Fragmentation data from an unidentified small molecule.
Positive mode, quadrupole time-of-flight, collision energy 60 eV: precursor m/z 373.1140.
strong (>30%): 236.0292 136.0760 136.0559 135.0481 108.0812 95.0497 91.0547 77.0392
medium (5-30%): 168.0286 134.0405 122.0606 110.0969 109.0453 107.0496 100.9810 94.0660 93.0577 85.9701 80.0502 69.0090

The [M+H]+ assignment implies a neutral mass of 373.1140 - 1.0073 = 372.1067 Da.
Candidate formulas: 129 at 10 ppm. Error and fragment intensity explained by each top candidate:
C15H18F2N4O3S -0.1 ppm, 100%
C16H22FN2O3PS -1.5 ppm, 100%
C17H22ClFN2O2S -2.0 ppm, 100%
C9H19F2N8O2PS +2.7 ppm, 100%
C18H17FN4O2S +3.0 ppm, 100%
Spectrum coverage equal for C18H17FN4O2S and C15H18F2N4O3S. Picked C18H17FN4O2S, +3.0 ppm, RDBE 12.
Fragment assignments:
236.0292 C10H7FN3OS+, loss of C8H11NO
136.0760 C8H10NO+, loss of C10H8FN3OS
108.0812 C7H10N+, loss of C11H8FN3O2S
95.0497 C6H7O+, loss of C12H11FN4OS
91.0547 C7H7+, loss of C11H11FN4O2S
Likely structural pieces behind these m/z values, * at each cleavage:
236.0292 *C(=O)Nc1nnc(-c2cc(F)ccc2C)s1
136.0760 *N1CCCc2occc2C1
91.0547 *c1ccc(C)c(*)c1
Hit: N-[5-(5-fluoro-2-methylphenyl)-1,3,4-thiadiazol-2-yl]-4H,5H,6H,7H,8H-furo[3,2-c]azepine-5-carboxamide, C18H17FN4O2S, Cc1ccc(F)cc1-c1nnc(NC(=O)N2CCCc3occc3C2)s1
